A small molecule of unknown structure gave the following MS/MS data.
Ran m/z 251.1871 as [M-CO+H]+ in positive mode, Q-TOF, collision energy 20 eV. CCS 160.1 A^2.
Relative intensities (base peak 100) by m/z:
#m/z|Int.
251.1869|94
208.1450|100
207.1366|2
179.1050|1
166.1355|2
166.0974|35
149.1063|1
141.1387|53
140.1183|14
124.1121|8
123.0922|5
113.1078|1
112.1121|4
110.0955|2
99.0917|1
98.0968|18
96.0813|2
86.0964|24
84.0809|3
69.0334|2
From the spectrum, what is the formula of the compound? C14H22N4O2
2D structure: CCCC1(C)C(=O)NCCN1Cc1noc(C2CC2)n1
